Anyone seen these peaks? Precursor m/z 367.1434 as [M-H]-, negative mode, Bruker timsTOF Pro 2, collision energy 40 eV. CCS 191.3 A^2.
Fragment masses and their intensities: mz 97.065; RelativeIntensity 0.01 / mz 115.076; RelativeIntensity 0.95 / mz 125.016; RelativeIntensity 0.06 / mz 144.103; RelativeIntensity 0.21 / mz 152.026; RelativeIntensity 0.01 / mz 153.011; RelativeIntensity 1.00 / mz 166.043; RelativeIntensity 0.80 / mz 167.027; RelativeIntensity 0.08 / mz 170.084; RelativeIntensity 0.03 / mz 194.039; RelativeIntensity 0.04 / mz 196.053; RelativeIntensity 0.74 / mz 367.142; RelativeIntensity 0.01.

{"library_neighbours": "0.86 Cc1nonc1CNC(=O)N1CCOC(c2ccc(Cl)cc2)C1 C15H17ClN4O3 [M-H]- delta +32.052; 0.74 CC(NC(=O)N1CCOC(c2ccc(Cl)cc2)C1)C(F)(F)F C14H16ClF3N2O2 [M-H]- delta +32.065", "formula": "C18H25ClN2O4", "fragments": "196.053 C10H11ClNO-; 166.043 C9H9ClN-; 153.011 C8H6ClO-; 144.103 C7H14NO2-; 115.076 C6H11O2-", "smiles": "CC(C)CC(CNC(=O)N1CCOC(c2cccc(Cl)c2)C1)C(=O)O"}
